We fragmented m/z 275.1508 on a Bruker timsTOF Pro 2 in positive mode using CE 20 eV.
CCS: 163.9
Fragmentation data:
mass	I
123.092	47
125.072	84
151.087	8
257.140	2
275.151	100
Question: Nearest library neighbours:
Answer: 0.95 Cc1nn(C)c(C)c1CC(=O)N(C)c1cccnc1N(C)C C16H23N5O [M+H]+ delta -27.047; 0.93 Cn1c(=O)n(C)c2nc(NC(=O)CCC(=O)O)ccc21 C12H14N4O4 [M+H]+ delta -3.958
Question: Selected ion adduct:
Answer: [M+H]+
Question: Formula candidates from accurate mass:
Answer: C14H18N4O2 (+2.0 ppm), C11H19FN4O3 (-2.2 ppm), C13H22O6 (+6.9 ppm); 12 CHNOPSFCl formulas within 10 ppm
Question: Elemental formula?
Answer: C14H18N4O2
Question: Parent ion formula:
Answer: C14H19N4O2+
Question: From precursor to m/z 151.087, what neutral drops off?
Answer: C6H8N2O
Question: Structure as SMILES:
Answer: Cc1ccc(O)c(NC(=O)C(C)c2c(C)n[nH]c2C)n1
